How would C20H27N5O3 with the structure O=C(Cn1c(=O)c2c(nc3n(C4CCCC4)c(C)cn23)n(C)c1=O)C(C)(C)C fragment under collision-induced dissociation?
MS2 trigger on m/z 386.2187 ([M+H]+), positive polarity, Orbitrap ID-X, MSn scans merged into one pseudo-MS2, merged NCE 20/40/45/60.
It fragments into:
# 5 to 30%
220.0830 [C9H10N5O2+]; 177.0771; 149.0821; 108.0555; 83.0239; 77.0384; 66.0463 [C5H6+]
# over 30%
386.2181 [C20H28N5O3+]; 318.1559 [C15H20N5O3+]; 300.1454 [C15H18N5O2+]; 232.0830 [C10H10N5O2+]; 165.0545
